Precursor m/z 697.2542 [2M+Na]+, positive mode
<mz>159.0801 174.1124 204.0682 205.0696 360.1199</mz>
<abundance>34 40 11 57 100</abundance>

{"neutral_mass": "337.1314", "formula": "C20H19NO4", "fragments": "360.1199 C20H19NNaO4+, 159.0801 C11H11O+", "smiles": "COc1cccc(C2CC(O)CN2C(=O)c2cc3ccccc3o2)c1", "instrument": "Bruker timsTOF Pro 2", "collision_energy": "60 eV", "ccs": "261.6"}
